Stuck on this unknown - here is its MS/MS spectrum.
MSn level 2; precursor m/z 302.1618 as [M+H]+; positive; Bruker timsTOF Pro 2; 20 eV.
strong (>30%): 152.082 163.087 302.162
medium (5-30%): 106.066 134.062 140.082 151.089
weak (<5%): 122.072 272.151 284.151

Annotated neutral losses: H2O (water) to 284.151
Molecular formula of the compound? C15H19N5O2
Report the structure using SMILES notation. CCc1cccnc1C(=O)NCC1CCOC1c1ncn[nH]1
